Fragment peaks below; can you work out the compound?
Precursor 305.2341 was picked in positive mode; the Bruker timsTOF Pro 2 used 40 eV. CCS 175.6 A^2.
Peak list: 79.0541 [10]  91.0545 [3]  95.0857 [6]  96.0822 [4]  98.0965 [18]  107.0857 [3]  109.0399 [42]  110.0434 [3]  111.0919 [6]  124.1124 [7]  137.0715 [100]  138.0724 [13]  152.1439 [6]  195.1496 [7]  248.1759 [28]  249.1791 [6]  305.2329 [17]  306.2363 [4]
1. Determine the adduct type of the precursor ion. [M+H]+
2. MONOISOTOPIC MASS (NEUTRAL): 304.2263
3. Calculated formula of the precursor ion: C17H29N4O+
4. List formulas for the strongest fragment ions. 248.1759 C14H22N3O+, 195.1496 C11H19N2O+, 137.0715 C7H9N2O+, 124.1124 C8H14N+, 111.0919 C6H11N2+, 109.0399 C5H5N2O+, 98.0965 C6H12N+, 79.0541 C6H7+
5. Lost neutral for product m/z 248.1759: C3H7N
6. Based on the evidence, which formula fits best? C17H28N4O
7. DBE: 6
8. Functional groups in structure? amide, tertiary amine, pyrrolidine, pyrazole
9. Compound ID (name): 1-ethyl-1'-(1-ethyl-3-methyl-1H-pyrazole-5-carbonyl)-2,2'-bipyrrolidine
10. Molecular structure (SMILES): CCN1CCCC1C1CCCN1C(=O)c1cc(C)nn1CC
